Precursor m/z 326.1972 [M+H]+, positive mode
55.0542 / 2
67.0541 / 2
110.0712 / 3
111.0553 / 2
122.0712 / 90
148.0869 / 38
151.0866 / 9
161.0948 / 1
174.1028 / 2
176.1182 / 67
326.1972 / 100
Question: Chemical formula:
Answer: C18H23N5O
Question: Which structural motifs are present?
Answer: piperidine; pyrimidine
Question: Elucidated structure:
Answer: Cc1ccnc(N2CCC(n3nc4c(cc3=O)CCCC4)CC2)n1
Question: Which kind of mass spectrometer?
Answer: Orbitrap ID-X
Question: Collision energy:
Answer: stepped or merged NCE 20/30/45/60
